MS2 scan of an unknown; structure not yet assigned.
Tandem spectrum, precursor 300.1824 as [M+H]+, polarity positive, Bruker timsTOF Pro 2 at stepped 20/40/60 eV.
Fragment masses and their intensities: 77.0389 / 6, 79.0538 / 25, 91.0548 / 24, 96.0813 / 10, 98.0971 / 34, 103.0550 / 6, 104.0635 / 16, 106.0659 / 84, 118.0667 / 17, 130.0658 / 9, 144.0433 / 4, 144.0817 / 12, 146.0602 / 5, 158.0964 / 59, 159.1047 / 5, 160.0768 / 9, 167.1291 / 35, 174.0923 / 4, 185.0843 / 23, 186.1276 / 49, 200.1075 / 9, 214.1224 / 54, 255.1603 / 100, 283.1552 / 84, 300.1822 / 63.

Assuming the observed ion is [M+H]+, M is 300.1824 - 1.0073 = 299.1751 Da.
Note: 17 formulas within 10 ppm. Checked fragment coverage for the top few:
C16H21N5O +1.7 ppm, 100%
C13H22FN5O2 -2.1 ppm, 78%
C14H26N3O2P -3.8 ppm, 69%
Best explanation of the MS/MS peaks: C16H21N5O (+1.7 ppm, RDBE 9).
Peak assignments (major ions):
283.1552 C16H19N4O+, loss of ammonia (H3N)
255.1603 C15H19N4+, loss of formamide (or NH3 + CO) (CH3NO)
214.1224 C14H16NO+, loss of C2H6N4
186.1276 C13H16N+, loss of C3H6N4O
167.1291 C8H15N4+, loss of C8H7NO
158.0964 C11H12N+, loss of C5H10N4O
106.0659 C7H8N+, loss of C9H14N4O
Bond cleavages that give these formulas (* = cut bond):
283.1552 *C(C(=O)N1CCC(Cn2ccnn2)CC1)c1ccccc1
214.1224 *CC1CCN(C(=O)C(*)c2ccccc2)CC1
167.1291 *N1CCC(Cn2ccnn2)CC1
106.0659 *C(N)c1ccccc1
Conclusion: 2-amino-2-phenyl-1-{4-[(1H-1,2,3-triazol-1-yl)methyl]piperidin-1-yl}ethan-1-one, C16H21N5O, C1CN(C(=O)C(N)c2ccccc2)CCC1Cn1ccnn1.
